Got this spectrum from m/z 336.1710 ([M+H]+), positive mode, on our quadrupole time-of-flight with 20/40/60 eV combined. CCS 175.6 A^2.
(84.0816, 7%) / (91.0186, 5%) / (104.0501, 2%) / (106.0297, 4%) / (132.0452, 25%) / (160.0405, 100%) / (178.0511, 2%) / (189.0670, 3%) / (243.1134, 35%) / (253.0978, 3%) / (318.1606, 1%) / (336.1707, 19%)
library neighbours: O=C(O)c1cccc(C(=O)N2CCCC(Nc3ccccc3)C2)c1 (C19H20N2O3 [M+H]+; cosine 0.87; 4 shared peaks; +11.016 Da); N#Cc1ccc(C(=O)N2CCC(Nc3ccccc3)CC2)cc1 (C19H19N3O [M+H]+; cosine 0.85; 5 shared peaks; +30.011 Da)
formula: C20H21N3O2
precursor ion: C20H22N3O2+
fragments: 243.1134 C14H15N2O2+; 160.0405 C9H6NO2+; 132.0452 C8H6NO+
groups: amide; aniline nitrogen; benzene ring; piperidine
smiles: o1c(C)nc2c(C(=O)N3CCCC(Nc4ccccc4)C3)cccc12
